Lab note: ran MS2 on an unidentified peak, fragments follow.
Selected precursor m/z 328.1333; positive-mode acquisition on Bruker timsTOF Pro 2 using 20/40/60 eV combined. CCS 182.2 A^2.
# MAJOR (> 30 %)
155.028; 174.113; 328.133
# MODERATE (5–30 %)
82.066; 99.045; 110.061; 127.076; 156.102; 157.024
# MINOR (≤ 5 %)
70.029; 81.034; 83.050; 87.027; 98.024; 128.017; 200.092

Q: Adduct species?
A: [M+H]+
Q: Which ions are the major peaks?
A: 174.113 C8H16NO3+; 155.028 C6H7N2OS+; 99.045 C5H7O2+
Q: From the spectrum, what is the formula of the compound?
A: C14H21N3O4S
Q: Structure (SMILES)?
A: CCOC(=O)C1(O)CCN(C(=O)Nc2nc(C)c(C)s2)CC1
Q: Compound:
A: ethyl 1-[(4,5-dimethyl-1,3-thiazol-2-yl)carbamoyl]-4-hydroxypiperidine-4-carboxylate
